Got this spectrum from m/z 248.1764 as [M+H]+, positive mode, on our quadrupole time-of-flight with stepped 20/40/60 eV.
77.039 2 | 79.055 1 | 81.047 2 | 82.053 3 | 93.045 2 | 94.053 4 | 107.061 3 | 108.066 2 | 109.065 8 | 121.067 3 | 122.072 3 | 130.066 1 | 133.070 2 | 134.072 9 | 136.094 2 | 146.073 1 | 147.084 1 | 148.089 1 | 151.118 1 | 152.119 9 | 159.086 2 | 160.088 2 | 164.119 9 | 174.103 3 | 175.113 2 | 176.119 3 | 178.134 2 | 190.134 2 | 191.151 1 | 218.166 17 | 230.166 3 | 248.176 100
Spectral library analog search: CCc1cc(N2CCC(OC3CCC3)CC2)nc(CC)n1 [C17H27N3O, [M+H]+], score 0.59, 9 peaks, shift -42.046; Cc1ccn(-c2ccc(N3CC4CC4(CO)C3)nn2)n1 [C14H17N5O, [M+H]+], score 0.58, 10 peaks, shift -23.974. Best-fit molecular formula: C14H21N3O. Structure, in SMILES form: OCC12CC1CN(c1cc(CC(C)C)ncn1)C2.
